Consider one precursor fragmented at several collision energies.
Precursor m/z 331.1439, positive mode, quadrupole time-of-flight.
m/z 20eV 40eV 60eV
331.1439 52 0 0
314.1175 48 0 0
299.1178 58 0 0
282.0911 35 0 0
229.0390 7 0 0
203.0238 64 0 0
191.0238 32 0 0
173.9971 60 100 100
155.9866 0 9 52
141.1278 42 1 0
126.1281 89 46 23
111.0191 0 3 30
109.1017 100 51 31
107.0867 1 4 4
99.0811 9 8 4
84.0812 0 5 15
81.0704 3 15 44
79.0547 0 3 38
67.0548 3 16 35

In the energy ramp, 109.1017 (C8H13+) starts as the base peak and 173.9971 (C4H4N3O3S+) ends as it.
ADDUCT	[M+H]+
FRAGMENTS	314.1175 C13H20N3O4S+, 299.1178 C12H19N4O3S+, 282.0911 C12H16N3O3S+, 173.9971 C4H4N3O3S+, 155.9866 C4H2N3O2S+, 141.1278 C9H17O+, 126.1281 C8H16N+, 109.1017 C8H13+
FORMULA	C13H22N4O4S
SMILES	CCC1(CC)C(NC(=O)c2c[nH]nc2S(N)(=O)=O)CC1OC
